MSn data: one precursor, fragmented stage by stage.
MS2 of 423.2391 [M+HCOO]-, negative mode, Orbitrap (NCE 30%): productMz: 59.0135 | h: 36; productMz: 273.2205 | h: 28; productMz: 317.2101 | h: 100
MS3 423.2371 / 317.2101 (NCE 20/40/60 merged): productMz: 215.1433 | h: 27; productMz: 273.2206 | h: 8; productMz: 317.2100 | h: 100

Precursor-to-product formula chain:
C23H35O7-, minus C3H6O4 gives C20H29O3-
Question: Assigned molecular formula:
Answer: C22H34O5
Question: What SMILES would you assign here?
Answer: CC(=O)OC1C(=O)C(C)=C(CCC(C)CC(=O)O)C2(C)CCCC(C)(C)C12
